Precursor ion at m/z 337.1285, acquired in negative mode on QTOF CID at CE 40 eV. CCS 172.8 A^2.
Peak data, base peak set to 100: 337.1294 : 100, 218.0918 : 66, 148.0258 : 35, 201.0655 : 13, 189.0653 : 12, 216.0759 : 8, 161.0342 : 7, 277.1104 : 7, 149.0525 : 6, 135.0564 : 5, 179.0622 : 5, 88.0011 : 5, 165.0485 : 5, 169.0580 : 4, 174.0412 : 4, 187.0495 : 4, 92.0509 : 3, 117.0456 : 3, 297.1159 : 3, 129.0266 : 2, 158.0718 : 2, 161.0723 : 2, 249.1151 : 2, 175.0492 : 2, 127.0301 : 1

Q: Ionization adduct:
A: [M-H]-
Q: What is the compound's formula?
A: C16H17F3N4O
Q: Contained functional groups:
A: amide, pyridine, piperidine, imidazole, trifluoromethyl
Q: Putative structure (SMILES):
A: c1cnc(C)c(C(=O)N2CCCC(c3ncc(C(F)(F)F)[nH]3)C2)c1
